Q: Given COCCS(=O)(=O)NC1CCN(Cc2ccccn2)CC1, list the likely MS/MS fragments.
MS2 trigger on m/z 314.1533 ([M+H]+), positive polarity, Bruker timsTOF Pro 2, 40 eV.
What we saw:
{"mz_values": [82.066, 83.073, 92.050, 93.058, 96.082, 106.066, 121.076, 130.065, 144.081, 146.099, 147.092, 175.123], "intensity_values": [0.12, 0.18, 0.31, 0.18, 0.11, 0.14, 0.93, 0.11, 0.22, 0.19, 0.11, 1.00], "annotation": ["C5H8N+", "C5H9N+", "C6H6N+", "C6H7N+", "C6H10N+", "C7H8N+", "C7H9N2+", "C9H8N+", "C10H10N+", "", "C9H11N2+", "C11H15N2+"]}
Ion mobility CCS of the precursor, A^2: 173.3
